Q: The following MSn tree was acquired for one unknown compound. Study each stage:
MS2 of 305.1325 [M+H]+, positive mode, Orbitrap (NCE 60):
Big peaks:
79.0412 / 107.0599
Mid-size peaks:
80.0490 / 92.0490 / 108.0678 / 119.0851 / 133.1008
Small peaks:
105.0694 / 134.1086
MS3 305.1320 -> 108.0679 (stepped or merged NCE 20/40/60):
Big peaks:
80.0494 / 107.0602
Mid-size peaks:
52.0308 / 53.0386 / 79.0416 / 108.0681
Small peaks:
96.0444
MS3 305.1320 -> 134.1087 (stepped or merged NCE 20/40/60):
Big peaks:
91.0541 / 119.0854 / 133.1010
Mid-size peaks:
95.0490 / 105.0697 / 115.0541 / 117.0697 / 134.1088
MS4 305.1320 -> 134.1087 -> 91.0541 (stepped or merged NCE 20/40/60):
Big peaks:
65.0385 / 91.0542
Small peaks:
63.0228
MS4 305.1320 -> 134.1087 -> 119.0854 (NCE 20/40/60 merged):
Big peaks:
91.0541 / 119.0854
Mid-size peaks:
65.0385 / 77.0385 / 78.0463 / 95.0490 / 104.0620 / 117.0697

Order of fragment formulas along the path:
C16H21N2O2S+ -(C10H13O2S)-> C6H8N2+
C16H21N2O2S+ -(C6H7N2O2S)-> C10H14+ -(C3H7)-> C7H7+
C16H21N2O2S+ -(C6H7N2O2S)-> C10H14+ -(CH3)-> C9H11+
{"formula": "C16H20N2O2S", "smiles": "Cc1cc(S(=O)(=O)NCc2cccnc2)c(C)c(C)c1C"}
